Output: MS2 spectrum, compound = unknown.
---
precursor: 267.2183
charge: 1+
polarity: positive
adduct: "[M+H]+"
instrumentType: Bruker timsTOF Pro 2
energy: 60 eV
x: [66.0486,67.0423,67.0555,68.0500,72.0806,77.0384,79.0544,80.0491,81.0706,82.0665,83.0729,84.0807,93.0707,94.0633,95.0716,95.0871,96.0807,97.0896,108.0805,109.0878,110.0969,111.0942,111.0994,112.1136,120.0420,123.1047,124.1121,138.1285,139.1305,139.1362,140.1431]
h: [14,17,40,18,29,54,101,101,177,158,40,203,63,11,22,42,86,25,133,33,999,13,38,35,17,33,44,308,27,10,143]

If [M+H]+ is correct, the neutral compound is 267.2183 - 1.0073 = 266.2110 Da.
For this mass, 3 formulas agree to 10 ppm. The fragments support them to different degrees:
C14H26N4O +1.4 ppm, 95%
C11H27FN4O2 -2.9 ppm, 4%
C7H23FN10 +7.2 ppm, 14%
Assigning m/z 138.1285 as C9H16N+ works for C14H26N4O; the same peak has no subformula in C7H23FN10.
Formula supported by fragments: C14H26N4O, +1.4 ppm, RDBE 4.
The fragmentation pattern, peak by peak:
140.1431 C9H18N+, loss of C5H9N3O
138.1285 C9H16N+, loss of C5H11N3O
110.0969 C7H12N+, loss of C7H15N3O
108.0805 C7H10N+, loss of C7H17N3O
84.0807 C5H10N+, loss of C9H17N3O; tetrahydropyridinium (piperidine type)
82.0665 C5H8N+, loss of C9H19N3O
81.0706 C6H9+, loss of C8H18N4O
80.0491 C5H6N+, loss of C9H21N3O
79.0544 C6H7+, loss of C8H20N4O
Fragment-to-structure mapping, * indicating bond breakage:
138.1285 *CCC1CCN(C(*)C)CC1
82.0665 *C1CCN(*)CC1
80.0491 *C1CCN(*)CC1
Hence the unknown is Cc1nnc(C(C)N2CCC(CCN(C)C)CC2)o1, corresponding to C14H26N4O.
